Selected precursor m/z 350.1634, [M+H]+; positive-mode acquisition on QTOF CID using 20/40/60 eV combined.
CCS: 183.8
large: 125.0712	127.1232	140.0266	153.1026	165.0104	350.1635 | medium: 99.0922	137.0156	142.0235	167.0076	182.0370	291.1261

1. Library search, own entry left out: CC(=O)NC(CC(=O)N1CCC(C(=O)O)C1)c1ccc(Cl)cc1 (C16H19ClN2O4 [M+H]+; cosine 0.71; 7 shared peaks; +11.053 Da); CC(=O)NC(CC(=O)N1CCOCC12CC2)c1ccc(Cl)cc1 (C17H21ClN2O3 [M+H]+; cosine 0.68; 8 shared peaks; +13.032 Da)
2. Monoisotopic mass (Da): 349.1557
3. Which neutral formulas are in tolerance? C18H24ClN3O2 (+1.2 ppm), C13H21F6N3O (-7.9 ppm), C16H23ClF3N3 (+8.2 ppm); 53 CHNOPSFCl formulas within 10 ppm
4. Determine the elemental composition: C18H24ClN3O2
5. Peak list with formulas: 153.1026 C8H13N2O+, 127.1232 C7H15N2+, 125.0712 C6H9N2O+
6. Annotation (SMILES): c1cc(Cl)ccc1C(CC(=O)N1CCC(N2CCC2)C1)NC(C)=O
